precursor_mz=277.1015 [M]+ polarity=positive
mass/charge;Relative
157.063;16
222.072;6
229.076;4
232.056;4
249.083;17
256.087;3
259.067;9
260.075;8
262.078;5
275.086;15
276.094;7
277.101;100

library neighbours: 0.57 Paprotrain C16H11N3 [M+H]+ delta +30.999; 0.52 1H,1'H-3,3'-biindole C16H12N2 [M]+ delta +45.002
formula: C17H12FN3
fragments: 276.094 C17H11FN3+, 260.075 C17H9FN2+, 259.067 C17H8FN2+, 249.083 C16H10FN2+, 157.063 C9H7N3+
neutral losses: H3N (ammonia) to 260.075
groups: nitrile, benzene ring, indole, aryl fluoride
smiles: N#Cc1c(N)[nH]c2cc(C=Cc3cccc(F)c3)ccc12
instrument: Orbitrap ID-X
collision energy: NCE 20/60 merged
